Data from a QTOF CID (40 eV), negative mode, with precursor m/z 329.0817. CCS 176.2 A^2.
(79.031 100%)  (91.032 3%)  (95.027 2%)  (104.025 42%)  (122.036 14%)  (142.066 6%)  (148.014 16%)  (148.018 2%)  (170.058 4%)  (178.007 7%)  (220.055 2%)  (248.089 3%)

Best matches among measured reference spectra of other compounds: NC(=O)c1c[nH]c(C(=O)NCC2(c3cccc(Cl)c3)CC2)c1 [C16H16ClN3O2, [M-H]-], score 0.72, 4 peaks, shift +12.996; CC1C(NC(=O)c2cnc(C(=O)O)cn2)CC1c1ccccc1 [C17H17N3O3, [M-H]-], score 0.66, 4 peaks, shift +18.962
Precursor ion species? [M-H]-
Formula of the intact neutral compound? C16H15ClN4O2
Q: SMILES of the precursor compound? O=C(N)c1nccnc1C(=O)NCC1(c2ccccc2Cl)CC1
